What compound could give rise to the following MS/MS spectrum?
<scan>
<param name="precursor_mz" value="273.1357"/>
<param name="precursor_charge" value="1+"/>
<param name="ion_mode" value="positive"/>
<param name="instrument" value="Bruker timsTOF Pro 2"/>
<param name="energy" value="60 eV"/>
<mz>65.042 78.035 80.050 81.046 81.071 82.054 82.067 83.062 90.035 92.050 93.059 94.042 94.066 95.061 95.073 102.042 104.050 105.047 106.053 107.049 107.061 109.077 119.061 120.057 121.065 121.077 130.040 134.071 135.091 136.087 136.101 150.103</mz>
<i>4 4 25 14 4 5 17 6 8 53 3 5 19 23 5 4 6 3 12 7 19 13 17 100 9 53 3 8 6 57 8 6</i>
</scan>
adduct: [M+H]+
formula: C14H16N4O2
groups: amide, pyridine, pyrazole
smiles: CC1CN(C(=O)COc2cccnc2)Cc2c[nH]nc21
name: 1-{7-methyl-2H,4H,5H,6H,7H-pyrazolo[4,3-c]pyridin-5-yl}-2-(pyridin-3-yloxy)ethan-1-one
